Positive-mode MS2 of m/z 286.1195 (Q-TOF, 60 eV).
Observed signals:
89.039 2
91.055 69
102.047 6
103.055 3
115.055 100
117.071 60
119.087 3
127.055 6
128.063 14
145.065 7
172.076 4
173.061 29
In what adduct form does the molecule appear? [M+H]+. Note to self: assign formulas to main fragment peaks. 173.061 C11H9O2+, 172.076 C11H10NO+, 145.065 C10H9O+, 128.063 C10H8+, 127.055 C10H7+, 117.071 C9H9+, 115.055 C9H7+, 102.047 C8H6+. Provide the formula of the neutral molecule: C15H15N3O3. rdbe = 10. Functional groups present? amide; benzene ring; furan. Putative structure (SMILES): CCc1nonc1NC(=O)c1oc2ccc(C)cc2c1C.
